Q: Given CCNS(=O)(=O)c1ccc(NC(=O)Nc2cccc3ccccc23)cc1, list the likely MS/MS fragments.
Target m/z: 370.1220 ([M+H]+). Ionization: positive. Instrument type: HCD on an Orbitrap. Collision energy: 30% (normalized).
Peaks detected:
weak, ≤ 5 % at m/z 170.0600 [C11H8NO+]	263.1178 [C17H15N2O+]	325.0644 [C17H13N2O3S+].
medium, 5–30 % at m/z 108.0442	143.0730 [C10H9N+]	156.0112 [C6H6NO2S+]	201.0692 [C8H13N2O2S+]	370.1216 [C19H20N3O3S+].
strong, > 30 % at m/z 144.0806 [C10H10N+]	261.1021 [C17H13N2O+].
